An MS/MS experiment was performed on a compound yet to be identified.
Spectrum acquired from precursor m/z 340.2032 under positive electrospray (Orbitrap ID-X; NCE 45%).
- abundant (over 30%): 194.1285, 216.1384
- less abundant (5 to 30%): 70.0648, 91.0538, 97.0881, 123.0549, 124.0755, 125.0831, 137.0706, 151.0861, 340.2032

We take [M+H]+, so the intact neutral weighs 340.2032 - 1.0073 = 339.1959 Da.
Within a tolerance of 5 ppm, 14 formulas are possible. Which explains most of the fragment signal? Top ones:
C17H26FN3O3 +0.3 ppm, 100%
C14H31Cl2N5 +0.8 ppm, 84%
C20H25N3O2 +3.7 ppm, 100%
Parsimony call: C20H25N3O2 (+3.7 ppm, RDBE 10) beats C17H26FN3O3, which covers the fragments equally but needs more heteroatom kinds.
Fragment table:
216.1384 C14H18NO+, loss of C6H8N2O
194.1285 C10H16N3O+, loss of C10H10O
151.0861 C8H11N2O+, loss of C12H15NO
137.0706 C7H9N2O+, loss of C13H17NO
125.0831 C7H11NO+, loss of C13H15N2O
91.0538 C7H7+, loss of C13H19N3O2; benzyl/tropylium
70.0648 C4H8N+, loss of C16H18N2O2
Portions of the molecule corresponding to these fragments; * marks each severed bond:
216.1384 *CCN(CC*)C(=O)C(C)Cc1ccccc1
194.1285 *N1CCN(c2ccncc2OC)CC1
91.0538 *Cc1ccccc1
We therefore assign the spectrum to COc1cnccc1N1CCN(C(=O)C(C)Cc2ccccc2)CC1, a compound of formula C20H25N3O2.
Similar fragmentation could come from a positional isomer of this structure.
